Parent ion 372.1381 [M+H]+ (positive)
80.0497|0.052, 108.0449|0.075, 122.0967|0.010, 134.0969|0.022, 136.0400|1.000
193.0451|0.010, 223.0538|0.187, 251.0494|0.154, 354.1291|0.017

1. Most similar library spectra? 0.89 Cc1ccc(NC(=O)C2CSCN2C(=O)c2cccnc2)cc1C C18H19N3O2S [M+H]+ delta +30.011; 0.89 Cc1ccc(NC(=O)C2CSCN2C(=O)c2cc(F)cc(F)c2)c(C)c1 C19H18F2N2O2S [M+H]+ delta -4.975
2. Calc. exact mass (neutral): 371.1304
3. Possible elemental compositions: C12H21N9OS2 (-0.6 ppm), C19H21N3O3S (+1.2 ppm), C15H21N3O8 (-5.5 ppm), C12H21F3N5O3P (-7.0 ppm), C13H26NO9P (-10.0 ppm); 93 CHNOPSFCl formulas within 10 ppm
4. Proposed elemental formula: C19H21N3O3S
5. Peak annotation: 223.0538 C10H11N2O2S+, 136.0400 C7H6NO2+, 108.0449 C6H6NO+
6. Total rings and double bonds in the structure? 11
7. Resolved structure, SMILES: Cc1ccc(C(=O)N2CSCC2C(=O)Nc2ccc(C)c(C)c2)c(=O)[nH]1
8. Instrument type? Bruker timsTOF Pro 2
9. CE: 20/40/60 eV combined
10. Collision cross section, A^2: 188.8
